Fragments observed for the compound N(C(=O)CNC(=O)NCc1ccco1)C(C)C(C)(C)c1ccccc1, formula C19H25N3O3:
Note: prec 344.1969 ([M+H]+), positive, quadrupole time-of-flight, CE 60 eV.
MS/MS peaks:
strong (>30%): 91.0547 105.0704
medium (5-30%): 77.0387 79.0540 81.0337 103.0548
weak (<5%): 65.0386
Ion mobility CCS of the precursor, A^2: 185.0
